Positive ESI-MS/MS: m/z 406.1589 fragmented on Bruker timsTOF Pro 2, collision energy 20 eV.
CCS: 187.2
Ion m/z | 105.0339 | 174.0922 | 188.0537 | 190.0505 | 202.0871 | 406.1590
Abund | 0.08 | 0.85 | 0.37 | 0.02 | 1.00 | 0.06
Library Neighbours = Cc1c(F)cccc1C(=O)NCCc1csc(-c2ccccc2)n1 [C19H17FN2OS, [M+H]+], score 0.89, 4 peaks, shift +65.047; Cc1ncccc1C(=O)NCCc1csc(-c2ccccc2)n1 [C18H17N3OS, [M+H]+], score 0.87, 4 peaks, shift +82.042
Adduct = [M+H]+
Candidate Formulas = C23H23N3O2S (+1.3 ppm), C18H21ClFN7O (+8.9 ppm), C14H26ClF2N3O6 (+9.4 ppm), C18H28ClNO7 (-9.4 ppm); 137 CHNOPSFCl formulas within 10 ppm
Formula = C23H23N3O2S
Diagnostic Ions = 105.0339 = benzoyl
Groups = amide; benzene ring; pyrrolidine; thiazole
Smiles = Cc1nc(-c2ccc(CNC(=O)C3CCCN3C(=O)c3ccccc3)cc2)cs1
